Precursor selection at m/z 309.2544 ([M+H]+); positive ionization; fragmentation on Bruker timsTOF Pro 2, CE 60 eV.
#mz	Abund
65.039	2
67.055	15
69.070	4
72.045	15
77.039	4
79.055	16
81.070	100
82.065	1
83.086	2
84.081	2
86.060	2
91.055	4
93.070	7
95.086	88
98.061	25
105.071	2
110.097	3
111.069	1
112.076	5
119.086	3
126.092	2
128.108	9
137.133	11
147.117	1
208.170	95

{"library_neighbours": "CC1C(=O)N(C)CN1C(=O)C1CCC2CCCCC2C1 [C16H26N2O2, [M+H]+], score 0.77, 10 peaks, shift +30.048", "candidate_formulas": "C11H32N8S (+0.2 ppm), C15H33FN2O3 (-1.3 ppm), C18H32N2O2 (+2.4 ppm), C13H33ClN6 (+5.2 ppm), C11H29FN8O (+7.4 ppm); 6 CHNOPSFCl formulas within 10 ppm", "formula": "C18H32N2O2", "name": "N-[2-(4-hydroxypiperidin-1-yl)ethyl]-decahydronaphthalene-1-carboxamide", "smiles": "O=C(NCCN1CCC(O)CC1)C1CCCC2CCCCC21"}
